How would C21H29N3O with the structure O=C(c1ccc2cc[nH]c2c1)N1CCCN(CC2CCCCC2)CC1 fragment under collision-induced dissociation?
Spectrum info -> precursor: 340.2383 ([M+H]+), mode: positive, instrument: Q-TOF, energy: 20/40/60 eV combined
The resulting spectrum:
	89.0390 (4)
	116.0502 (47)
	144.0449 (100)
	197.2024 (6)
	201.1032 (4)
	340.2391 (73)
